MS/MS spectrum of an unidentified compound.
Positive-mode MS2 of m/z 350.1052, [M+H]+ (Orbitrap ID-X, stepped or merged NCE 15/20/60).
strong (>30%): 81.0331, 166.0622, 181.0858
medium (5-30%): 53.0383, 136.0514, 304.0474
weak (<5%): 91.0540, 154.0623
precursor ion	C17H20NO5S+
fragments	181.0858 C10H13O3+; 166.0622 C9H10O3+; 81.0331 C5H5O+
formula	C17H19NO5S
groups	lactam; methoxy; thioether; benzene ring; furan
smiles	COc1cc(C2SCC(=O)N2Cc2ccco2)cc(OC)c1OC
